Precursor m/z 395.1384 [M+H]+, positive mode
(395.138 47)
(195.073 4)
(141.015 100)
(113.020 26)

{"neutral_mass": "394.1304", "formula": "C20H18F4N2O2", "precursor_ion": "C20H19F4N2O2+", "fragments": "195.073 C10H9F2N2+", "smiles": "CC1CN(C(=O)c2ccc(F)c(F)c2)CCN(C(=O)c2ccc(F)c(F)c2)C1", "name": "1,4-bis(3,4-difluorobenzoyl)-6-methyl-1,4-diazepane", "instrument": "Bruker timsTOF Pro 2", "collision_energy": "20/40/60 eV combined", "ccs": "184.6"}
